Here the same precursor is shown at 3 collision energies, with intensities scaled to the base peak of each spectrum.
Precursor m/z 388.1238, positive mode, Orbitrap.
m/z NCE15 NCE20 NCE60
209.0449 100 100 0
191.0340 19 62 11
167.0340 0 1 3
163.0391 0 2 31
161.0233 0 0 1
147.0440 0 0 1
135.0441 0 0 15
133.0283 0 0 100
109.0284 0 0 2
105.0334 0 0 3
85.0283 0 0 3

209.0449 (C10H9O5+) rules the low-energy spectrum, and 133.0283 (C8H5O2+) rules the high-energy one.
Ionized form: [M+NH4]+
Chemical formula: C16H18O10
What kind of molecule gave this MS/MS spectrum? Organooxygen compounds / Carbohydrates and carbohydrate conjugates
What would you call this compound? Thyrsifloside
Output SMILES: O=C(O)C=Cc1cc2c(cc1OC1OC(CO)C(O)C(O)C1O)OCO2
